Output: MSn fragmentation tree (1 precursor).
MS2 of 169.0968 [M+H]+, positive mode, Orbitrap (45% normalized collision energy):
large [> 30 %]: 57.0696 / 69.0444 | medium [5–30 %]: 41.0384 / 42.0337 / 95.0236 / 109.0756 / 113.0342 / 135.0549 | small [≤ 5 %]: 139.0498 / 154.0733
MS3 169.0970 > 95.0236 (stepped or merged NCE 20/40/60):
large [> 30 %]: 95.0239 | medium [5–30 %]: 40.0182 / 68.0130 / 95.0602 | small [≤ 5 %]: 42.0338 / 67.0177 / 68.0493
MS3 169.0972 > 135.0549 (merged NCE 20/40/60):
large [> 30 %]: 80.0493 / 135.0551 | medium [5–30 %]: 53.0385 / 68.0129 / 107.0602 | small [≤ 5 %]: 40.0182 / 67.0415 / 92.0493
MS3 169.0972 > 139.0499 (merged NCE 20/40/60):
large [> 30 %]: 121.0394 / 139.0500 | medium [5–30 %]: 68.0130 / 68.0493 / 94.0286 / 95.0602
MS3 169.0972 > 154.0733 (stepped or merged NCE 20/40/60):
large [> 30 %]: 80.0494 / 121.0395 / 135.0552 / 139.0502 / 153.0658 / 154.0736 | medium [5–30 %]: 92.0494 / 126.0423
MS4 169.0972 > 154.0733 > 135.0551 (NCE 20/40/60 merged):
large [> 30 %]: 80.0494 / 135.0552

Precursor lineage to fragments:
C8H13N2O2+ -(C4H10O)-> C4H3N2O+
C8H13N2O2+ -(CH6O)-> C7H7N2O+
C8H13N2O2+ -(C2H6)-> C6H7N2O2+
C8H13N2O2+ -(CH3)-> C7H10N2O2+ -(H3O)-> C7H7N2O+
{"formula": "C8H12N2O2", "smiles": "CC(C)(C)c1[nH]ncc1C(=O)O"}
